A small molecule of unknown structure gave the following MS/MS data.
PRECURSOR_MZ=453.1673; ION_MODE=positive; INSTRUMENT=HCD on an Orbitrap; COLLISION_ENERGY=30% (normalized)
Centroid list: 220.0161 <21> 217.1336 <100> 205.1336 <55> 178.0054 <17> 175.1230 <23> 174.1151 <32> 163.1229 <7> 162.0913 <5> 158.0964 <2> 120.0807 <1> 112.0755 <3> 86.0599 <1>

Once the [M+H]+ adduct is accounted for, M = 453.1673 - 1.0073 = 452.1600 Da.
Elemental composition C24H25ClN4O3 (-3.3 ppm, RDBE 14), picked from 130 formulas within 5 ppm.
So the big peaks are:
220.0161 C11H7ClNO2+, loss of C13H19N3O
217.1336 C13H17N2O+, loss of C11H9ClN2O2
205.1336 C12H17N2O+, loss of C12H9ClN2O2
178.0054 C9H5ClNO+, loss of C15H21N3O2
175.1230 C11H15N2+, loss of C13H11ClN2O3
174.1151 C11H14N2+, loss of C13H12ClN2O3
163.1229 C10H15N2+, loss of C14H11ClN2O3
Assign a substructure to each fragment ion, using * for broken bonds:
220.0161 *C(=O)c1c(-c2ccccc2Cl)noc1C
217.1336 *Cc1ccccc1N1CCN(C(C)=O)CC1
205.1336 *c1ccccc1N1CCN(C(C)=O)CC1
178.0054 *c1onc(-c2ccccc2Cl)c1*
Confirmed: CC(=O)N1CCN(c2ccccc2CNC(=O)c2c(-c3ccccc3Cl)noc2C)CC1 (C24H25ClN4O3).
